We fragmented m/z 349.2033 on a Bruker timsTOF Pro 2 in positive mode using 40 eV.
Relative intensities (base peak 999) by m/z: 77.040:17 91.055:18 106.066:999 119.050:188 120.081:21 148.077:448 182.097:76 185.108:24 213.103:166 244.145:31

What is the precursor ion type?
[M+H]+
Determine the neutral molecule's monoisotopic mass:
348.1950
Which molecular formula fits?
C21H24N4O
RDB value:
12
Assigned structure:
Cc1cc(C)n(Cc2cccc(C(=O)N(C)CCc3ccncc3)c2)n1
